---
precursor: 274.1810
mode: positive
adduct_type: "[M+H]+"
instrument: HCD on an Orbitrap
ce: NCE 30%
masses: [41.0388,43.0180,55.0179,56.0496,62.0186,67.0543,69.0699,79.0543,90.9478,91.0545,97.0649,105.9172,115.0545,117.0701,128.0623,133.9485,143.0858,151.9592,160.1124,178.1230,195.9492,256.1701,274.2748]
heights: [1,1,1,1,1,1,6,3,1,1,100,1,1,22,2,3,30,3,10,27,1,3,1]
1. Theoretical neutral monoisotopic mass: 273.1729
2. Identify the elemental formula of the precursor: C17H24NO2+
3. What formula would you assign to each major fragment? 178.1230 C11H16NO+, 160.1124 C11H14N+, 143.0858 C11H11+, 117.0701 C9H9+, 97.0649 C6H9O+
4. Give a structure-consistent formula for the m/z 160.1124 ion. C11H14N+
5. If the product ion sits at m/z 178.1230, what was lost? C6H8O
6. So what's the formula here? C17H23NO2
7. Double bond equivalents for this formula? 7
8. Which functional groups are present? amide; benzene ring
9. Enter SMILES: CC1(C)CC1C(=O)NCC1CCC(c2ccccc2)O1
